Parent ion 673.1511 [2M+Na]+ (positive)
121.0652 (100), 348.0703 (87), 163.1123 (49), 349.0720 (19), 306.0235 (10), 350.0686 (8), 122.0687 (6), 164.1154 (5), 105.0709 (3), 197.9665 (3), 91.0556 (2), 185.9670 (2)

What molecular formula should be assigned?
C15H19NO3S2
Assign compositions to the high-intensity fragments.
348.0703 C15H19NNaO3S2+; 306.0235 C12H13NNaO3S2+; 163.1123 C11H15O+; 121.0652 C8H9O+; 105.0709 C8H9+
Which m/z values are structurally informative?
91.0556 = benzyl/tropylium
Top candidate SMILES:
Cc1ccc(CNS(=O)(=O)c2ccsc2)c(OC(C)C)c1
Which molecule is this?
N-{[4-methyl-2-(propan-2-yloxy)phenyl]methyl}thiophene-3-sulfonamide
Instrument:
Bruker timsTOF Pro 2
Which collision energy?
60 eV
Collision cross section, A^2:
243.2
